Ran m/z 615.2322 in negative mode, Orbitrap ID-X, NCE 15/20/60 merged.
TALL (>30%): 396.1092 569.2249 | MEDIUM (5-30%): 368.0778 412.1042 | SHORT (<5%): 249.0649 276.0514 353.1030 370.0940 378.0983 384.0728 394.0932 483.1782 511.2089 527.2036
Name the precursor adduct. [M+HCOO]-. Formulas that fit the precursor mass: C17H37ClF2N8O9 (0.0 ppm), C29H30N8O5 (+0.1 ppm), C28H36FN6O2PS (-0.4 ppm), C19H43ClN4O11S (+0.4 ppm); 263 CHNOPSFCl formulas within 5 ppm. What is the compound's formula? C29H30N8O5. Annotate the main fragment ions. 569.2249 C29H29N8O5-. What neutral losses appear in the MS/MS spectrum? CH2O2 (formic acid from the adduct) to 569.2249. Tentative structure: CCn1c(-c2nonc2N)nc2cnc(Oc3cccc(NC(=O)c4ccc(OCCN5CCOCC5)cc4)c3)cc21.
